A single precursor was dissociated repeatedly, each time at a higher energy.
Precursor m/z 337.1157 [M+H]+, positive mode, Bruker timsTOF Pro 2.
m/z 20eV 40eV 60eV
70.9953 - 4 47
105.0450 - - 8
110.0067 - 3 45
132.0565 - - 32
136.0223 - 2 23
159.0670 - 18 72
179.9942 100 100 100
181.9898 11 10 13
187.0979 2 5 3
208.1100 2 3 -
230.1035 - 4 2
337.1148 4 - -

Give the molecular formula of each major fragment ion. 179.9942 C8H6NS2+; 136.0223 C7H6NS+; 110.0067 C5H4NS+
Which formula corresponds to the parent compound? C15H20N4OS2
Inferred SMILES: NC(=O)CN1CCC(NCc2cnc(-c3cccs3)s2)CC1
